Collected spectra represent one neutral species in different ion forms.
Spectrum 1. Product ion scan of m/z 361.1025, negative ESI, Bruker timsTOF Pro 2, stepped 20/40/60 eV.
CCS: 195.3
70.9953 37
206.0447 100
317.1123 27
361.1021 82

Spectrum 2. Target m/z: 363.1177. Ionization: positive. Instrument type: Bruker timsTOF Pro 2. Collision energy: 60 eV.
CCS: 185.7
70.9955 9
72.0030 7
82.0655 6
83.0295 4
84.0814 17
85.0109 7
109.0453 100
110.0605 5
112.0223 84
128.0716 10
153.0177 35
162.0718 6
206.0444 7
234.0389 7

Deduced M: 362.1098 from 361.1025 as [M-H]-, 362.1104 from 363.1177 as [M+H]+.
formula	C18H19FN2O3S
fragments	from the [M+H]+ precursor, 234.0389 C12H9FNOS+; 206.0444 C11H9FNS+; 128.0716 C6H10NO2+; 109.0453 C7H6F+; 84.0814 C5H10N+
smiles	C1CCN(C(=O)c2sc(Cc3ccc(F)cc3)nc2C)CC1C(=O)O
name	1-{2-[(4-fluorophenyl)methyl]-4-methyl-1,3-thiazole-5-carbonyl}piperidine-3-carboxylic acid
